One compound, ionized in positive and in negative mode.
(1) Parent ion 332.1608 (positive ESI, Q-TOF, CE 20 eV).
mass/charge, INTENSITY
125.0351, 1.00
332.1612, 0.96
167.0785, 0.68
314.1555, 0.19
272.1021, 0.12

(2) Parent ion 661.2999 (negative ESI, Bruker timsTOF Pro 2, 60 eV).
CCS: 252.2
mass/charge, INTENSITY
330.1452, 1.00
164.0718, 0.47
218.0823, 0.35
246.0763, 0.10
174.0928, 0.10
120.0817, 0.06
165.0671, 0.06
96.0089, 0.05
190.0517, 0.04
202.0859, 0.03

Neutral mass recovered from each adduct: 331.1535 from 332.1608 as [M+H]+, 331.1536 from 661.2999 as [2M-H]-.
{"formula": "C17H21N3O4", "fragments": "from the [M+H]+ precursor, 272.1021 C14H14N3O3+, 125.0351 C5H5N2O2+", "smiles": "C(=O)(O)CCc1cccc(NC(=O)CCc2nc(C(C)C)no2)c1"}
